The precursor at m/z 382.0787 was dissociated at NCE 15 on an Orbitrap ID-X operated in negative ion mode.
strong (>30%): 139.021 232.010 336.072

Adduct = [M+HCOO]-
Neutral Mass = 337.0806
Candidate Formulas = C16H19NO3S2 (-0.4 ppm), C16H11N5O4 (-1.8 ppm), C11H11F4N5O3 (+2.1 ppm); 40 CHNOPSFCl formulas within 5 ppm
Formula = C16H19NO3S2
Smiles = CC(=O)c1ccc(CCNS(=O)(=O)CCc2ccccc2)s1
